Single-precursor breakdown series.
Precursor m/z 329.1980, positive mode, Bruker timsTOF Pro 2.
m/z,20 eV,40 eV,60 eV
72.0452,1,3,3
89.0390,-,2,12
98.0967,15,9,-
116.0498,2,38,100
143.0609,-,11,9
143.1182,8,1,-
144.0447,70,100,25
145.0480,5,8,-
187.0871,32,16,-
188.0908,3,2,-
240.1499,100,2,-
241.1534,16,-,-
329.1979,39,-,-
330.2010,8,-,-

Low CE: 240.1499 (C15H18N3+) most intense. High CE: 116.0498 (C8H6N+) most intense.
ADDUCT	[M+H]+
FRAGMENTS	240.1499 C15H18N3+; 187.0871 C11H11N2O+; 144.0447 C9H6NO+; 143.0609 C9H7N2+; 116.0498 C8H6N+; 98.0967 C6H12N+
FORMULA	C18H24N4O2
NAME	4-(1H-indole-7-carbonyl)-N,N,3,3-tetramethylpiperazine-1-carboxamide
SMILES	CN(C)C(=O)N1CCN(C(=O)c2cccc3cc[nH]c23)C(C)(C)C1
